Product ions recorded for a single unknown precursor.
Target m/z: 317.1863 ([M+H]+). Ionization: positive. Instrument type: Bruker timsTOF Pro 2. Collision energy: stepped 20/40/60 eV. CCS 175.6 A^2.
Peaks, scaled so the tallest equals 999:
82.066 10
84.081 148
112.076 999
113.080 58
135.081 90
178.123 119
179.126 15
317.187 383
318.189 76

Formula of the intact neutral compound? C18H24N2O3. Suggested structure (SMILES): COc1ccc2c(c1)N(C(=O)C1CCCC(=O)N1C)CCCC2.
